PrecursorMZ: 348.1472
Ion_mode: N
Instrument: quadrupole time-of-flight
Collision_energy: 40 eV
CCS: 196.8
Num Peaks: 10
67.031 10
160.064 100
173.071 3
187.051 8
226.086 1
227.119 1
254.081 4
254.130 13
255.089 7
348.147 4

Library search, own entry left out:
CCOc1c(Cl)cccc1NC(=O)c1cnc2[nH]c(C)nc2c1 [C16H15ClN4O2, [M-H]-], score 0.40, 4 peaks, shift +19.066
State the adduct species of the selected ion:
[M-H]-
Q: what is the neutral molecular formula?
C19H19N5O2
Does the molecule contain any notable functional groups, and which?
amide; lactam; nitrile; benzene ring; pyrazole
Deduced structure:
O=C1CCc2cc(NC(=O)c3cn[nH]c3)ccc2N1CC1(CC#N)CC1
What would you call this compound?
N-(1-{[1-(cyanomethyl)cyclopropyl]methyl}-2-oxo-1,2,3,4-tetrahydroquinolin-6-yl)-1H-pyrazole-4-carboxamide
